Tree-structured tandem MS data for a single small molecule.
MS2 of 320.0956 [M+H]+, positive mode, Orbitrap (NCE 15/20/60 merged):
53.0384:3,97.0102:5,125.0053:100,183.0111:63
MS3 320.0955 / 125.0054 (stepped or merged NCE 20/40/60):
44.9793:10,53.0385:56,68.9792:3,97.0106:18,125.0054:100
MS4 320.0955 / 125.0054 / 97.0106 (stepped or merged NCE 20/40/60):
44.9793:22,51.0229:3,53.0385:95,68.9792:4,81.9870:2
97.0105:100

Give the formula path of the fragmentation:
C16H18NO4S+, minus C10H13NO3 gives C6H5OS+, minus CO gives C5H5S+
Anyone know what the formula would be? C16H17NO4S
Propose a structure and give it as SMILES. c1cc(OC)c(NC(=O)COC(=O)c2sccc2C)cc1C
